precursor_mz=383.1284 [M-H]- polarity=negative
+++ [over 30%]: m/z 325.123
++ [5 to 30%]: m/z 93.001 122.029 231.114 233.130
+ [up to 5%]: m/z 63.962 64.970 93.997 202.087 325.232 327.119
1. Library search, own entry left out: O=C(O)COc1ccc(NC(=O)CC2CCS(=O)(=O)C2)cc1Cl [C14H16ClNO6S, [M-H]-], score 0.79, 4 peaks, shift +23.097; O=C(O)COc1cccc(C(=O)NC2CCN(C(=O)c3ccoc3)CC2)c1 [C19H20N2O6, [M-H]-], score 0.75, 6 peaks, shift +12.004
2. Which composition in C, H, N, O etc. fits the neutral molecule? C17H24N2O6S
3. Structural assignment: c1cc(OCC(=O)O)cc(C(=O)N2CCC(N(C)S(=O)(=O)CC)CC2)c1
4. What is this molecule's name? 2-{3-[4-(N-methylethanesulfonamido)piperidine-1-carbonyl]phenoxy}acetic acid
5. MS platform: Bruker timsTOF Pro 2
6. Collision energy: 40 eV
7. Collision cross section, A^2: 185.4
